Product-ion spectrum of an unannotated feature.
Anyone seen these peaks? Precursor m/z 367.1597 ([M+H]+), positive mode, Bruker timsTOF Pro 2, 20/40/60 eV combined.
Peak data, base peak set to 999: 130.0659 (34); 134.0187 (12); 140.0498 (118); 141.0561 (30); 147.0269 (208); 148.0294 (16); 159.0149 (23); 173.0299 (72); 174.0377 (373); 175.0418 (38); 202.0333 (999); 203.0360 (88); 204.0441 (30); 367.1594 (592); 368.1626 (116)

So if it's [M+H]+, the molecule itself is 367.1597 - 1.0073 = 366.1524 Da.
Searched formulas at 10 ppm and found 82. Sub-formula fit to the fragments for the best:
C17H23FN4O2S -0.4 ppm, 87%
C18H27N2O2PS -1.8 ppm, 85%
C19H27ClN2OS -2.3 ppm, 85%
C20H22N4OS +2.7 ppm, 92%
C12H18N10O4 +3.2 ppm, 85%
We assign C20H22N4OS, which fits the MS/MS peaks best (+2.7 ppm; RDBE = 12).
What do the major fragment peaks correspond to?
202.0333 C11H8NOS+, loss of C9H15N3
174.0377 C10H8NS+, loss of C10H15N3O
173.0299 C10H7NS+, loss of C10H16N3O
130.0659 C9H8N+, loss of C11H15N3OS
Candidate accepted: Cc1nc(-c2ccsc2)ccc1C(=O)N1CCC(Cn2cccn2)CC1, C20H22N4OS.
